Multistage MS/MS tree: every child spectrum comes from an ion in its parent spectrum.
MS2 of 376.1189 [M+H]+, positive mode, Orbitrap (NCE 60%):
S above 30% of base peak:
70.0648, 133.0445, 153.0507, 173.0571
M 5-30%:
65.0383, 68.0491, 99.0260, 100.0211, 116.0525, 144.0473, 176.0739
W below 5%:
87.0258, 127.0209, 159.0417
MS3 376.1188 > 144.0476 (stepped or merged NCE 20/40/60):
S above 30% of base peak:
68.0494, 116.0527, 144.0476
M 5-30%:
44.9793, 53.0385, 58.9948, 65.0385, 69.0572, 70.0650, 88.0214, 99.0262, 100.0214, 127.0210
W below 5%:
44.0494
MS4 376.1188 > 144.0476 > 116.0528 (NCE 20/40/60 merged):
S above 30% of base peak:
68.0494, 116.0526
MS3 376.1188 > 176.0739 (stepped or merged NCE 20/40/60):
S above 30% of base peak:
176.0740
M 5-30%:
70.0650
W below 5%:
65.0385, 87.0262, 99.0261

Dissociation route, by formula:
C17H21F3NO3S+ -(C11H11F3O2)-> C6H10NOS+ -(CO)-> C5H10NS+
C17H21F3NO3S+ -(C10H7F3O)-> C7H14NO2S+
Molecular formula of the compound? C17H20F3NO3S. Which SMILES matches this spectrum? COC(=O)CSC1CCN(C(=O)CCc2ccc(C(F)(F)F)cc2)C1.
